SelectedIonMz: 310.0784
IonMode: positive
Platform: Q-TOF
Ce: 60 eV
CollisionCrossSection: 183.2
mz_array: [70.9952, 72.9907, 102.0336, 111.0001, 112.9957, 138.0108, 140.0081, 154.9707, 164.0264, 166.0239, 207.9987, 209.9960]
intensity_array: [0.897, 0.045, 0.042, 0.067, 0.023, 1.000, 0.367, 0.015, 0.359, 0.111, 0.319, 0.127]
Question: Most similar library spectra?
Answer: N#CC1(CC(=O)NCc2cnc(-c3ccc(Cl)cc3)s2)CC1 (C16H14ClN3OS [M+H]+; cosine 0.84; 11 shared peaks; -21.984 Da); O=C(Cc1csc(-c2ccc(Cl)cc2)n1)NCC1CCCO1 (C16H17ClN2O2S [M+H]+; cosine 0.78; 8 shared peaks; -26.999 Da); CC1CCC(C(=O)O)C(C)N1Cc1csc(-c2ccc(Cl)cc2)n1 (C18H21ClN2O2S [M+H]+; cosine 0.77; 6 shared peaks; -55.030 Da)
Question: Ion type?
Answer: [M+H]+
Question: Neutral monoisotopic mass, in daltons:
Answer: 309.0703
Question: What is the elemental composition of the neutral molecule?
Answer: C14H16ClN3OS
Question: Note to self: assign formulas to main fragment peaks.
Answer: 207.9987 C10H7ClNS+; 111.0001 C6H4Cl+
Question: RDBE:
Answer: 8
Question: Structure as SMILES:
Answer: CN(C)CC(=O)NCc1cnc(-c2ccc(Cl)cc2)s1
